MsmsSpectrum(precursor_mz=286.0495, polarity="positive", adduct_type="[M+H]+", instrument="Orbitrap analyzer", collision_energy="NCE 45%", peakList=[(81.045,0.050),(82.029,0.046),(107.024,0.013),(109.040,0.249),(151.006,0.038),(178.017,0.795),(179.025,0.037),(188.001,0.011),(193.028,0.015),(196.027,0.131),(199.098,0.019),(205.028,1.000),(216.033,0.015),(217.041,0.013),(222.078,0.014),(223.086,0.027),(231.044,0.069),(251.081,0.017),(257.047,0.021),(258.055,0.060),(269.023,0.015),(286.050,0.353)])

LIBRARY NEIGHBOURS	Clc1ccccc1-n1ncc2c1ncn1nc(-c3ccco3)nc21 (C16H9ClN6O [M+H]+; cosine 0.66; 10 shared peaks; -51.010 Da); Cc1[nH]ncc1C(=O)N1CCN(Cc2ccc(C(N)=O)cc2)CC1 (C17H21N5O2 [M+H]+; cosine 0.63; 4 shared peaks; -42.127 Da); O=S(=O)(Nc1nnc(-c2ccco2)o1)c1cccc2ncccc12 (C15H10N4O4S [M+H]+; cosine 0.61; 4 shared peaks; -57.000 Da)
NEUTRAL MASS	285.0417
CANDIDATE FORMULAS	C10H8F5NO3 (-0.7 ppm), C13H8ClN5O (+1.7 ppm), C8H13F2N3O2S2 (+1.7 ppm), C7H12FN3O6S (-3.0 ppm), C11H13ClN3O2P (-4.1 ppm); 25 CHNOPSFCl formulas within 5 ppm
FORMULA	C13H8ClN5O
FRAGMENTS	258.055 C12H9ClN5+, 205.028 C9H6ClN4+
NEUTRAL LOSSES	CO (carbon monoxide) to 258.055
SMILES	Nc1nc2ccc(Cl)cc2c2nc(-c3ccco3)nn12
